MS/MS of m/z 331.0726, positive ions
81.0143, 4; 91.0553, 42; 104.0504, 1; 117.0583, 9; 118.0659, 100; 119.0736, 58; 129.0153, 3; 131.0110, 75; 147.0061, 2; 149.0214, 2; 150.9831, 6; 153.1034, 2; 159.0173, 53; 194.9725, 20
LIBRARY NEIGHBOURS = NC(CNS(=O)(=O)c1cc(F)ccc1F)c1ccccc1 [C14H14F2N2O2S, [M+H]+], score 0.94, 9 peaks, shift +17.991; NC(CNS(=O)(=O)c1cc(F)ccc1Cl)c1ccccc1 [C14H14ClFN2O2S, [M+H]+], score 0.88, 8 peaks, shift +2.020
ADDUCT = [M+H]+
CANDIDATE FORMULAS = C12H7F5N6 (+0.3 ppm), C14H13F3N2O2S (+1.0 ppm), C12H15FN4O2S2 (+9.9 ppm); 99 CHNOPSFCl formulas within 10 ppm
FORMULA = C14H13F3N2O2S
SMILES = NC(CNS(=O)(=O)c1cc(F)c(F)c(F)c1)c1ccccc1
NAME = N-(2-amino-2-phenylethyl)-3,4,5-trifluorobenzene-1-sulfonamide
INSTRUMENT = Bruker timsTOF Pro 2
COLLISION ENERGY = 40 eV
CCS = 175.1
